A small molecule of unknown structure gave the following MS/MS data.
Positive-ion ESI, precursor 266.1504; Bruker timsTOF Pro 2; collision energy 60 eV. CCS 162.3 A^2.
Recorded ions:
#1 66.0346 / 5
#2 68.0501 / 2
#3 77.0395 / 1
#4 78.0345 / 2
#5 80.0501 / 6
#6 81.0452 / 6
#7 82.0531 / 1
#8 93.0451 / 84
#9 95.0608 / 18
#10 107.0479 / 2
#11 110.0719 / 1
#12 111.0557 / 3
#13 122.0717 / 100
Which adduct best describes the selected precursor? [M+H]+. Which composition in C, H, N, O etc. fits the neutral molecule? C13H19N3O3. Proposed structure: Cc1cnc(NCC(C(=O)O)C2CCOCC2)nc1.
